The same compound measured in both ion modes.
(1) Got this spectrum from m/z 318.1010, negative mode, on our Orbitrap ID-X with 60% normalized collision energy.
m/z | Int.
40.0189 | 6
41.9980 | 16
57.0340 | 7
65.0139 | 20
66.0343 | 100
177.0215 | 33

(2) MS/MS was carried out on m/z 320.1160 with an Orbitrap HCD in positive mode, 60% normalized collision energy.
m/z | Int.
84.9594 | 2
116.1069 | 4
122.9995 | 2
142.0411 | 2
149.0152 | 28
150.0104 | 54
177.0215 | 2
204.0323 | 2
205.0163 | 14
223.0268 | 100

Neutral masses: 319.1083 from 318.1010 as [M-H]-; 319.1087 from 320.1160 as [M+H]+.
{"formula": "C16H18ClN3O2", "fragments": "from the [M+H]+ precursor, 205.0163 C10H6ClN2O+; 116.1069 C6H14NO+", "smiles": "CC1COCCN(C(=O)c2cc(-c3ccccc3Cl)n[nH]2)C1"}
